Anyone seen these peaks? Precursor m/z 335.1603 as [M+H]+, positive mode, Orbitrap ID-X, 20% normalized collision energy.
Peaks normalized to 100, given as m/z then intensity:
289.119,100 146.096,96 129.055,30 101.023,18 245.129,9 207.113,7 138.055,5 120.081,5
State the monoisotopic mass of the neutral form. 334.1529. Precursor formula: C17H23N2O5+. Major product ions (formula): 289.119 C15H17N2O4+, 245.129 C14H17N2O2+, 207.113 C11H15N2O2+, 146.096 C10H12N+, 138.055 C7H8NO2+, 129.055 C6H9O3+, 120.081 C8H10N+, 101.023 C4H5O3+. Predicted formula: C17H22N2O5. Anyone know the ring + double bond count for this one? 8. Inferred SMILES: CCOC(=O)CCC(=O)NCC1CN(c2ccc(C)cc2)C(=O)O1.
